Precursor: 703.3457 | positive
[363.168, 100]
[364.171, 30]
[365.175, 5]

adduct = [2M+Na]+
formula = C20H24N2O3
fragments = 363.168 C20H24N2NaO3+
instrument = Bruker timsTOF Pro 2
collision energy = 40 eV
ccs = 252.4
